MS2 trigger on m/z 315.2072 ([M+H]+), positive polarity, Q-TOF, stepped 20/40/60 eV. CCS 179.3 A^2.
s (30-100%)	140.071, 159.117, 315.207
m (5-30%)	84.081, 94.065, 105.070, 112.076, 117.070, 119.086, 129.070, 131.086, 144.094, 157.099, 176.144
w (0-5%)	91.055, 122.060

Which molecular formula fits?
C19H26N2O2
Compound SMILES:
Cc1ccc(C2CCCN2C(=O)C2CCN(C)C(=O)C2)cc1C
Putative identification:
4-[2-(3,4-dimethylphenyl)pyrrolidine-1-carbonyl]-1-methylpiperidin-2-one
